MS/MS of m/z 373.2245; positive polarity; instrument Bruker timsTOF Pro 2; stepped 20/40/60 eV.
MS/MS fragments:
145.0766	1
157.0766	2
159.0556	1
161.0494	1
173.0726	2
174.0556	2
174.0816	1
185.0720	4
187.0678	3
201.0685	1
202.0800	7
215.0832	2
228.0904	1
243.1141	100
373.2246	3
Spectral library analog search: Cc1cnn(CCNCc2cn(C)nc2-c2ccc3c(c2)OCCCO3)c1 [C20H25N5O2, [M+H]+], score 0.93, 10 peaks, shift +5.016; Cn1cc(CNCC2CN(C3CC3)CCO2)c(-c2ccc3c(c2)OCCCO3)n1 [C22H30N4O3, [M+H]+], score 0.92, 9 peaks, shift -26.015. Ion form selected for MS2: [M+H]+. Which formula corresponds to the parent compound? C20H28N4O3. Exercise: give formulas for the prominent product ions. 243.1141 C14H15N2O2+, 185.0720 C11H9N2O+. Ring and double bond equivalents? 9. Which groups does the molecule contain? secondary amine; tertiary amine; benzene ring; morpholine; pyrazole. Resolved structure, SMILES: c12cc(-c3nn(C)cc3CNCC3CN(C)CCO3)ccc1OCCCO2.
